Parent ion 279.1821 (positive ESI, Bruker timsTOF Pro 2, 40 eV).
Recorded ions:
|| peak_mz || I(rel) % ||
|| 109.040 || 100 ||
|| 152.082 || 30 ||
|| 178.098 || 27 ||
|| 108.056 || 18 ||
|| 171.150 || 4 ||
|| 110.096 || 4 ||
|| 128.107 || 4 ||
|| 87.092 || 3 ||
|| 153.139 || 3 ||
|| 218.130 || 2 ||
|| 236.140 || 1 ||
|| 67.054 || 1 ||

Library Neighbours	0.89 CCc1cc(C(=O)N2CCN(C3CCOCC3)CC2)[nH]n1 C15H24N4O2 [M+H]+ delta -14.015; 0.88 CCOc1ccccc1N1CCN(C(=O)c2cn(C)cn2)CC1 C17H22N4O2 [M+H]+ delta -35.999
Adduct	[M+H]+
Formula	C14H22N4O2
Precursor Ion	C14H23N4O2+
Smiles	Cc1cc(C(=O)N2CCN(C3CCCC3O)CC2)[nH]n1
